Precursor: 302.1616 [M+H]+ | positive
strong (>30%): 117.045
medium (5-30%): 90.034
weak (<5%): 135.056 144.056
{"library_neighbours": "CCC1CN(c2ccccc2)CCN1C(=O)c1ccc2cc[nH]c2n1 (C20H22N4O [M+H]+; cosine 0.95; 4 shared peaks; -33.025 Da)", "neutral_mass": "301.1539", "formula": "C15H19N5O2", "precursor_ion": "C15H20N5O2+", "fragments": "117.045 C7H5N2+", "smiles": "CNC(=O)CN1CCN(C(=O)c2ccc3cc[nH]c3n2)CC1", "name": "N-methyl-2-(4-{1H-pyrrolo[2,3-b]pyridine-6-carbonyl}piperazin-1-yl)acetamide", "instrument": "Bruker timsTOF Pro 2", "collision_energy": "60 eV", "ccs": "166.3"}
